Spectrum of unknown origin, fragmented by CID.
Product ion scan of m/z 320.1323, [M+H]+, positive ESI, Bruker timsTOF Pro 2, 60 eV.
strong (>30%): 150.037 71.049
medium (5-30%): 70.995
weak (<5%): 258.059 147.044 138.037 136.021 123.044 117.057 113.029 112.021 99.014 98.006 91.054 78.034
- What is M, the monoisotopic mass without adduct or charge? 319.1242
- What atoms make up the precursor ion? C17H22NO3S+
- Base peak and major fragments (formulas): 258.059 C14H12NO2S+, 150.037 C8H8NS+, 147.044 C9H7O2+, 138.037 C7H8NS+, 99.014 C4H5NS+, 98.006 C4H4NS+, 71.049 C4H7O+
- Note: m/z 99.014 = C4H5NS+
- What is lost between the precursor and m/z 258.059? C3H10O
- Deduce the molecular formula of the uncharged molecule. C17H21NO3S
- Calculate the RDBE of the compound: 8
- Substructure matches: benzene ring; thiazole
- Putative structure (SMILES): CCCOc1ccc(OCc2csc(C3CCCO3)n2)cc1
- Compound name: 2-(oxolan-2-yl)-4-[(4-propoxyphenoxy)methyl]-1,3-thiazole
